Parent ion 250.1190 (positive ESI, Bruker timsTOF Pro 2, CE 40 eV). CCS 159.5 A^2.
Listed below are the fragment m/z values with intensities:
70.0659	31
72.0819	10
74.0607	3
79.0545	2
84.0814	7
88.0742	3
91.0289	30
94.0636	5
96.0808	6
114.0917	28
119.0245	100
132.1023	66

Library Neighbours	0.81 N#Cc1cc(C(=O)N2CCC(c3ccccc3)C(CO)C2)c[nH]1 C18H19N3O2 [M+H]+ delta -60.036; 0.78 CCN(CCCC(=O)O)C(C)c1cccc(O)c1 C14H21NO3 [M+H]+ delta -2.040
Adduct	[M+H]+
Neutral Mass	249.1113
Formula	C12H15N3O3
Smiles	CC1CN(C(=O)c2cc(C#N)c[nH]2)CC(CO)O1
